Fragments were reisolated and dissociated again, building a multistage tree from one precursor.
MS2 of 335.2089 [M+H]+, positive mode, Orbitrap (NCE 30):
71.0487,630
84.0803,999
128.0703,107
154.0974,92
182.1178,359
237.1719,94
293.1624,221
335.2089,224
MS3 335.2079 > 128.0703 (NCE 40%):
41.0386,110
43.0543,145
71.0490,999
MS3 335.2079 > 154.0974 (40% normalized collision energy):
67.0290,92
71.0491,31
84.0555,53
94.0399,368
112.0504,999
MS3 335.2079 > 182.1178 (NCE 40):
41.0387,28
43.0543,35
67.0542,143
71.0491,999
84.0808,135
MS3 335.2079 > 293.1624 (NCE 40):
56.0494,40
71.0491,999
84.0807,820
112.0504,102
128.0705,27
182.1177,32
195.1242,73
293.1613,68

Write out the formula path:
C17H27N4O3+ -(C11H17N3O)-> C6H10NO2+
C17H27N4O3+ -(C10H15NO2)-> C7H12N3O+
C17H27N4O3+ -(C7H11N3O)-> C10H16NO2+
C17H27N4O3+ -(C3H6)-> C14H21N4O3+
- Deduce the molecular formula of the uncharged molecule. C17H26N4O3
- Record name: N-[1-(OXOLANE-2-CARBONYL)PIPERIDIN-4-YL]-3-PROPOXYPYRAZIN-2-AMINE
- Output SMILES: CCCOc1nccnc1NC1CCN(C(=O)C2CCCO2)CC1
